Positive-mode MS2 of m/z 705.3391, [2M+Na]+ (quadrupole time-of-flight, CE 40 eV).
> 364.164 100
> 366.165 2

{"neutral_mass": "341.1739", "formula": "C19H23N3O3"}
